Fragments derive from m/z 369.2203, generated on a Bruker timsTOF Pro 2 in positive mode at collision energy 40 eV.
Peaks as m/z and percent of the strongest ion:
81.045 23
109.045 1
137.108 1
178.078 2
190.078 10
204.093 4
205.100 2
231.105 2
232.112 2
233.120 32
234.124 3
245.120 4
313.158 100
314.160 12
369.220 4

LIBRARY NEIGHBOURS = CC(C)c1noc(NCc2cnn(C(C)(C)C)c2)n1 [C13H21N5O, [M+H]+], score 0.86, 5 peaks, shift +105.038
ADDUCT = [M+H]+
NEUTRAL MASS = 368.2125
CANDIDATE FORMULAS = C22H28F4 (+0.8 ppm), C20H25FN6 (+1.5 ppm), C12H29FN8O2S (+3.3 ppm), C19H30ClFN4 (-3.5 ppm); 45 CHNOPSFCl formulas within 10 ppm
FORMULA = C20H25FN6
FRAGMENTS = 313.158 C16H18FN6+; 245.120 C13H14FN4+; 233.120 C12H14FN4+; 204.093 C11H11FN3+; 190.078 C10H9FN3+; 81.045 C4H5N2+
SMILES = CC(C)(C)n1cc(CN2CCn3c(Cc4ccccc4F)nnc3C2)cn1
NAME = 1-tert-butyl-4-({3-[(2-fluorophenyl)methyl]-5H,6H,7H,8H-[1,2,4]triazolo[4,3-a]pyrazin-7-yl}methyl)-1H-pyrazole
